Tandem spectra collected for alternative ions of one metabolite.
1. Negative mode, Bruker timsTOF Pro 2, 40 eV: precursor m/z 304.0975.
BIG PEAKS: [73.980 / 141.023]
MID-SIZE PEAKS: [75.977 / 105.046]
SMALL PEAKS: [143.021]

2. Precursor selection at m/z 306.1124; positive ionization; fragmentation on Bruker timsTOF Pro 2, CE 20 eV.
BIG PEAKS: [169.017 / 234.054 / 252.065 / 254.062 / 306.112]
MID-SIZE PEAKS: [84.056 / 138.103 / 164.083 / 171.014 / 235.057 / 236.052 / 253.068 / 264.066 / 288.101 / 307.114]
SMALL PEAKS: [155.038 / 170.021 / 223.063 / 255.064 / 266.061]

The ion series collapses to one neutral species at 305.1048 from 304.0975 as [M-H]-, 305.1051 from 306.1124 as [M+H]+.
FORMULA: C14H16ClN5O
FRAGMENTS: from the [M-H]- precursor, 141.023 C6H6ClN2-, 105.046 C6H5N2-
SMILES: O=C(Nc1ccnn1CC1CC1)c1[nH]nc(C2CC2)c1Cl
